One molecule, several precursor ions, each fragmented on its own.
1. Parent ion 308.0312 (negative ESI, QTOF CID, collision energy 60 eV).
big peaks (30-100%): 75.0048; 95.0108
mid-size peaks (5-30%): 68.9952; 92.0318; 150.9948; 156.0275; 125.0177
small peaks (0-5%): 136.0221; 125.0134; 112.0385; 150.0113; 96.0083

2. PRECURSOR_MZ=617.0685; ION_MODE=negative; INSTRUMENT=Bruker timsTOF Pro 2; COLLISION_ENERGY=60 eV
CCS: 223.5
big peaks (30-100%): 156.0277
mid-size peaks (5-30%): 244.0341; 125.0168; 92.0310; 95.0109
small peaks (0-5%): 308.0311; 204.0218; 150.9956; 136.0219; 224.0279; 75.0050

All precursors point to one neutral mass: 309.0385 from 308.0312 as [M-H]-, 309.0379 from 617.0685 as [2M-H]-.
Predicted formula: C12H11ClF3NO3. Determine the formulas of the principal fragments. from the [2M-H]- precursor, 308.0311 C12H10ClF3NO3-, 244.0341 C11H9ClF2NO-, 156.0277 C4H5F3NO2-, 95.0109 C3H2F3-, 92.0310 C3H4F2N-. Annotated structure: O=C(O)CC(NC(=O)Cc1cccc(Cl)c1)C(F)(F)F.
